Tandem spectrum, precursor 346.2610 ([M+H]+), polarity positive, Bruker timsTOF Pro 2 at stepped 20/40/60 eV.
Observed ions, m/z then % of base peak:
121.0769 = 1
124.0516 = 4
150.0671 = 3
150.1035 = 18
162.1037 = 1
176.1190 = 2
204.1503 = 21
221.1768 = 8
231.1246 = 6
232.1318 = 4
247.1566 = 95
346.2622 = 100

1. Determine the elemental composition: C19H31N5O
2. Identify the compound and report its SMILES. N1(c2ccnc(C(C)C)n2)CCC(NC(=O)NC2CCCCC2)CC1
